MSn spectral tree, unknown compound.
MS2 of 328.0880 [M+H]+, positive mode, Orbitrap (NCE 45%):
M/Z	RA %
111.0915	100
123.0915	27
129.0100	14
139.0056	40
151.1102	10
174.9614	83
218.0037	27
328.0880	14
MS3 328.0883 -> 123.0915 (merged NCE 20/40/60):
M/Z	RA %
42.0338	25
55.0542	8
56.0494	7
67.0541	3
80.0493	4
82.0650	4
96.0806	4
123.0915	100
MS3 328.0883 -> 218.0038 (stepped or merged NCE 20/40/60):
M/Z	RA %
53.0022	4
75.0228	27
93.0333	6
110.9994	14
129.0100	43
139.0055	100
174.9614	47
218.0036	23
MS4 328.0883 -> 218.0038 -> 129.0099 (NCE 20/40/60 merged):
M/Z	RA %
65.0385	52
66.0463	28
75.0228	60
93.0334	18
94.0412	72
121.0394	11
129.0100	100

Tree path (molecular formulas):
C14H19ClN3O2S+ -(C7H8ClNO2S)-> C7H11N2+
C14H19ClN3O2S+ -(C6H10N2)-> C8H9ClNO2S+
{"formula": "C14H18ClN3O2S", "name": "[(4-chlorophenyl)sulfonyl][2-(3,4,5-trimethylpyrazolyl)ethyl]amine", "smiles": "Cc1nn(CCNS(=O)(=O)c2ccc(Cl)cc2)c(C)c1C"}
